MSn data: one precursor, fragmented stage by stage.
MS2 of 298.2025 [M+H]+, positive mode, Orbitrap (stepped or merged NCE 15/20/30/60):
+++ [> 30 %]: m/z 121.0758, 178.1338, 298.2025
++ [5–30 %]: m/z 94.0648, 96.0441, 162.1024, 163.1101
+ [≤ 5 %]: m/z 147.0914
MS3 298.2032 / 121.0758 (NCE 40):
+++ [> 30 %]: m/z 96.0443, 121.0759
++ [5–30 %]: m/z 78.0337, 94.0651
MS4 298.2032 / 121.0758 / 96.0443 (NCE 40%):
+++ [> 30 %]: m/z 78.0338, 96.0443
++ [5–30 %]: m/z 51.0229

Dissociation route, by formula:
C17H24N5+, minus C10H15N3 gives C7H9N2+
1. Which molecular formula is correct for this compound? C17H23N5
2. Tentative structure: CCc1cc(CC)nc(N2CCN(c3ccccn3)CC2)n1
